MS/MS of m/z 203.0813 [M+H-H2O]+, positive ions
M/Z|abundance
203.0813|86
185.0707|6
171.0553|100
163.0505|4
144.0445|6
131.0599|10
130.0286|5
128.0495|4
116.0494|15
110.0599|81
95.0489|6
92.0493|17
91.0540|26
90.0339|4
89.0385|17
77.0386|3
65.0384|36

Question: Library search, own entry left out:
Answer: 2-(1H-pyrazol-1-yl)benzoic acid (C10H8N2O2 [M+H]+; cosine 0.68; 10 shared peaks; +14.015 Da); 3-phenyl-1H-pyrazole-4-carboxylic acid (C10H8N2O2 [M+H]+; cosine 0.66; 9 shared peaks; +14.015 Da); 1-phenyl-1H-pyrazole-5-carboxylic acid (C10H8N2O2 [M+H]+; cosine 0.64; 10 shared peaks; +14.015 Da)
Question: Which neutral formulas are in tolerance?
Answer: C9H14F2N2S (+0.1 ppm), C11H12N2O3 (-0.9 ppm), C6H13ClN6O (+3.0 ppm); 4 CHNOPSFCl formulas within 5 ppm
Question: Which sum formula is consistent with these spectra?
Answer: C11H12N2O3
Question: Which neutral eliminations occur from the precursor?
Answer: H2O (water) to 185.0707
Question: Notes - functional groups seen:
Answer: carboxylic acid; lactam; pyridine
Question: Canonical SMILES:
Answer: O=C(O)C1CC(=O)N(Cc2ccccn2)C1
Question: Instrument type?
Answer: Orbitrap ID-X, MSn scans merged into one pseudo-MS2
Question: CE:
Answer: NCE 20/40/45/60 merged
